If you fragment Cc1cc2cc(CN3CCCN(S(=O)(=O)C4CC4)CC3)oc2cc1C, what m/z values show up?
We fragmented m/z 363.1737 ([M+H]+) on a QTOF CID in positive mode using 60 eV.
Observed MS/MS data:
mz,intensity,formula
91.055,154,
115.055,88,C9H7+
116.062,142,C9H8+
129.070,39,C10H9+
131.086,34,C10H11+
144.057,121,C10H8O+
158.073,28,C11H10O+
159.081,999,C11H11O+
CCS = 188.9
